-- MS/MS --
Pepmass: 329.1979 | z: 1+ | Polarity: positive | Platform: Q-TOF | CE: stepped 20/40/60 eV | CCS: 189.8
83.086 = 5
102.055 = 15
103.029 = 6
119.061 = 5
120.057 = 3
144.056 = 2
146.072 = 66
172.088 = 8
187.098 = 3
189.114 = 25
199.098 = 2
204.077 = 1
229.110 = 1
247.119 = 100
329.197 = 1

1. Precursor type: [M+H]+
2. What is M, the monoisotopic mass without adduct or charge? 328.1899
3. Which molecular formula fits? C18H24N4O2
4. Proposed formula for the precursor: C18H25N4O2+
5. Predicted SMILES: c1nc(N2CCN(C(=O)COC3CCCCC3)CC2)ccc1C#N
6. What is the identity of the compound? 6-{4-[2-(cyclohexyloxy)acetyl]piperazin-1-yl}pyridine-3-carbonitrile
